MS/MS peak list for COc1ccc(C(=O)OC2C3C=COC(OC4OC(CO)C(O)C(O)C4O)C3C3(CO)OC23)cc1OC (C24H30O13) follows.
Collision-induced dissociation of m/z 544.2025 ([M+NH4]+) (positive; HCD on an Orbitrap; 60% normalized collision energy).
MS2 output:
69.0332:6 79.0539:15 81.0332:5 81.0696:15 91.0540:20 95.0489:9 109.0646:9 119.0490:10 121.0282:7 137.0596:6 155.0701:8 165.0547:100
